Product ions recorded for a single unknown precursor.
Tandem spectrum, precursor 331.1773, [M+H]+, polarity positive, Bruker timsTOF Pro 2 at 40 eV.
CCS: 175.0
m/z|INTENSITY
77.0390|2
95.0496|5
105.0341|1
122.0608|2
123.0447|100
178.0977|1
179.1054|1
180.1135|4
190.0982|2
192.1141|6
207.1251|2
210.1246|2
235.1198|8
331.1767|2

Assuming [M+H]+, subtracting the adduct gives 331.1773 - 1.0073 = 330.1700 Da for the neutral.
Mass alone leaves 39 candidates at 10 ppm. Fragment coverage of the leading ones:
C10H22N10OS +0.4 ppm, 100%
C14H23FN4O4 -0.9 ppm, 100%
C15H27N2O4P -2.5 ppm, 100%
C17H22N4O3 +2.5 ppm, 100%
Candidate C17H22N4O3 preferred (+2.5 ppm, RDBE 9); candidates such as C10H22N10OS achieve the same coverage only with more heteroatom kinds.
Explaining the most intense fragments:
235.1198 C11H15N4O2+, loss of C6H8O
192.1141 C10H14N3O+, loss of C7H9NO2
180.1135 C9H14N3O+, loss of C8H9NO2
123.0447 C7H7O2+, loss of C10H16N4O
95.0496 C6H7O+, loss of C11H16N4O2
Conclusion: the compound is CCc1ccoc1C(=O)N1CCC(c2cc(O)nc(N(C)C)n2)C1, formula C17H22N4O3.
A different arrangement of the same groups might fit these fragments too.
